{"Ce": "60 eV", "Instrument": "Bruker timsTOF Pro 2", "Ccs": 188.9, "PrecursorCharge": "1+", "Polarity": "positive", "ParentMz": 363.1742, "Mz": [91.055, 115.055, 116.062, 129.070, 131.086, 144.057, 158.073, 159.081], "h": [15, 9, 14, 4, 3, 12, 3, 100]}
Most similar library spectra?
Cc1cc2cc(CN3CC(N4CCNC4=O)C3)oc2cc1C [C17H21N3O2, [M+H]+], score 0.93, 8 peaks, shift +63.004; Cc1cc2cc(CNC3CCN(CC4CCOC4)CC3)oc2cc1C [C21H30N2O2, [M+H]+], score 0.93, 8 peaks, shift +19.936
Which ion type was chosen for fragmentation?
[M+H]+
Possible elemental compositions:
C14H29F3N2OS2 (-1.2 ppm), C19H26N2O3S (+1.4 ppm), C16H28Cl2N4O (+8.0 ppm); 76 CHNOPSFCl formulas within 10 ppm
Top-ranked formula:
C19H26N2O3S
Can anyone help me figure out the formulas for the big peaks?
159.081 C11H11O+, 144.057 C10H8O+, 116.062 C9H8+
Determine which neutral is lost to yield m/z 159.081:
C8H16N2O2S
Structural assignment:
Cc1cc2cc(CN3CCCN(S(=O)(=O)C4CC4)CC3)oc2cc1C
